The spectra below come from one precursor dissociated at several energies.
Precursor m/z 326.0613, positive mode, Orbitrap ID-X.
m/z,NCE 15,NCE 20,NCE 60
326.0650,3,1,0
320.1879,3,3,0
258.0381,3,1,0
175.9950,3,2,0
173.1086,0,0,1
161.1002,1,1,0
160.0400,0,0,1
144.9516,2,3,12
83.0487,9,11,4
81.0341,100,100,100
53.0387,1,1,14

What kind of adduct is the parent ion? [M+H]+. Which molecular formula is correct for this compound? C15H16ClNO3S. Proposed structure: O=C(c1ccc(Cl)s1)N(Cc1ccco1)C1CCOCC1.
